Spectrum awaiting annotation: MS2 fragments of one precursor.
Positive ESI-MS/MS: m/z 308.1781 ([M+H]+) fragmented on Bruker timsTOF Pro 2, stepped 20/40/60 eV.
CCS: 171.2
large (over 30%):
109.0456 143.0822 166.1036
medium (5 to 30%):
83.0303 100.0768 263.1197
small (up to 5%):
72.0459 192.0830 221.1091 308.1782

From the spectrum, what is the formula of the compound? C16H22FN3O2. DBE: 7. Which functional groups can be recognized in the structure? amide; urea; benzene ring; aryl fluoride. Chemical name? 3-({cyclopropyl[(2-fluorophenyl)methyl]carbamoyl}amino)-N,N-dimethylpropanamide. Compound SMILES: CN(C)C(=O)CCNC(=O)N(Cc1ccccc1F)C1CC1.
